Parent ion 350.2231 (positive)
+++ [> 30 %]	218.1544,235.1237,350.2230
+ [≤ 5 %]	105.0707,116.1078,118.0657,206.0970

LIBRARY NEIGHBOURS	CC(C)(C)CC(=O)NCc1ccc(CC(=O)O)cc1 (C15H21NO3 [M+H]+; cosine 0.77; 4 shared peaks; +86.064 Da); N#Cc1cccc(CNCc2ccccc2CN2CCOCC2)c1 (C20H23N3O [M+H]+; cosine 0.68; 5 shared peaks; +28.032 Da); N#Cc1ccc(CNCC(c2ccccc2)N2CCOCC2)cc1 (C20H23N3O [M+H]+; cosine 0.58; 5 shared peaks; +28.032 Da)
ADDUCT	[M+H]+
FORMULA	C22H27N3O
FRAGMENTS	235.1237 C16H15N2+; 218.1544 C14H20NO+; 105.0707 C8H9+
GROUPS	secondary amine; tertiary amine; nitrile; benzene ring; morpholine
SMILES	CC1CN(Cc2ccccc2CNCc2cccc(C#N)c2)CC(C)O1
INSTRUMENT	Bruker timsTOF Pro 2
COLLISION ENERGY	20 eV
CCS	183.4
